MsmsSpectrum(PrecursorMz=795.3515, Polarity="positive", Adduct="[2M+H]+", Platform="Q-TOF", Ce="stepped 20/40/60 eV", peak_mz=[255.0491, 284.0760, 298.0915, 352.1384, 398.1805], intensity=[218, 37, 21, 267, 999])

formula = C20H28FNO4S
smiles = CCOCC1CCCN(C(=O)c2cc(S(=O)(=O)C3CCCC3)ccc2F)C1
